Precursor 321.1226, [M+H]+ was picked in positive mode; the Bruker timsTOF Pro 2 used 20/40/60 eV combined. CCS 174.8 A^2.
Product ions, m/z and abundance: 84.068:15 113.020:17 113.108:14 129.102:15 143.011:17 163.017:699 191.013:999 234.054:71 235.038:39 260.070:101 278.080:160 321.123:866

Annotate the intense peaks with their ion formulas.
278.080 C12H12F4NO2+, 260.070 C12H10F4NO+, 234.054 C10H8F4NO+
Which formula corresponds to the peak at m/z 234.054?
C10H8F4NO+
What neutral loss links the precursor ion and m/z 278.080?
C2H5N
Based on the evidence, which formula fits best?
C14H16F4N2O2
Annotation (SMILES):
O=C(c1ccc(F)c(C(F)(F)F)c1)N1CCN(CCO)CC1
